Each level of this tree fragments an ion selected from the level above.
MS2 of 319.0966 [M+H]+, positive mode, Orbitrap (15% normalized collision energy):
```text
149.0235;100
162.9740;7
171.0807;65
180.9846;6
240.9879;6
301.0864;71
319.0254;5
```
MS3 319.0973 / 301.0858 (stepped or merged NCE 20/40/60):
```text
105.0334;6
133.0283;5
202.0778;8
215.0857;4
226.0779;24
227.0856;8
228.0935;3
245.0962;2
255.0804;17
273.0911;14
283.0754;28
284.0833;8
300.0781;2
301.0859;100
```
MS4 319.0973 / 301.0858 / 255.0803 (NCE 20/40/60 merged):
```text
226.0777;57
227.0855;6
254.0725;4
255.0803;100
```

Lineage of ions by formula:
C20H15O4+, minus H2O gives C20H13O3+, minus CH2O2 gives C19H11O+
Which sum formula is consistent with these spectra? C20H14O4. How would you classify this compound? Benzenoids > Benzene and substituted derivatives > Benzophenones. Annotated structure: O=C(O)c1ccccc1C(=O)c1ccc(O)c(-c2ccccc2)c1. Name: Fendizoic acid.
